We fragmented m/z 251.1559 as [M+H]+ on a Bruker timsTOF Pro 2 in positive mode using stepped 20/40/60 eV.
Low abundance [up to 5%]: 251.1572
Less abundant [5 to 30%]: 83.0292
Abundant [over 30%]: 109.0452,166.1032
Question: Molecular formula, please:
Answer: C14H19FN2O
Question: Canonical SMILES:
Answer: CCC(N)C(=O)N(Cc1cccc(F)c1)C1CC1
